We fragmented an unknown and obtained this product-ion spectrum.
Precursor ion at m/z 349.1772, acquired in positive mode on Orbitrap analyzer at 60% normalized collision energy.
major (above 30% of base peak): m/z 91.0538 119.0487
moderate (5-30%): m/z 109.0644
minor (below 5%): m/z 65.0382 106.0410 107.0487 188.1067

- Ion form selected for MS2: [M+H]+
- Computed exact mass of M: 348.1699
- Parent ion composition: C19H21N6O+
- Identify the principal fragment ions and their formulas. 119.0487 C8H7O+, 91.0538 C7H7+
- Peak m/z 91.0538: C7H7+
- Neutral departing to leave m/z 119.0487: C11H14N6
- From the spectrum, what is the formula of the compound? C19H20N6O
- Compute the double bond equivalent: 13
- Groups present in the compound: amide; aniline nitrogen; benzene ring; piperazine; pyrazole; pyrimidine
- Assigned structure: c1ccn(-c2cc(N3CCN(C(=O)c4ccccc4C)CC3)ncn2)n1
